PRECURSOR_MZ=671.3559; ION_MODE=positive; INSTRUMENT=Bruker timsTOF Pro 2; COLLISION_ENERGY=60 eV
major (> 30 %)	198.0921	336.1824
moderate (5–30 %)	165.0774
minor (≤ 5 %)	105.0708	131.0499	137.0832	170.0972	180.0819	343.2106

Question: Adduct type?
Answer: [2M+H]+
Question: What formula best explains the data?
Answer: C19H21N5O
Question: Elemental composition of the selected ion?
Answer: C38H43N10O2+
Question: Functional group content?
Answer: amide; benzene ring
Question: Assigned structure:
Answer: Cc1nnc2n1CCN(C(=O)c1cccn1CCc1ccccc1)C2
